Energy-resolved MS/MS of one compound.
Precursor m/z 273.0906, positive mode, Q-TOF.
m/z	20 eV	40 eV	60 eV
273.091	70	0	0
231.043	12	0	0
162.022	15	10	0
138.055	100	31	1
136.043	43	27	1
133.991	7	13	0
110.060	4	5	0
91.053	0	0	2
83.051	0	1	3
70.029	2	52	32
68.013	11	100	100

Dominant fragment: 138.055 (C7H8NO2+) at low energy, 68.013 (C3H2NO+) at high energy.
{"adduct": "[M+H]+", "formula": "C11H16N2O4S", "smiles": "CC(C)c1cc(C(=O)N2CCS(=O)(=O)CC2)on1"}
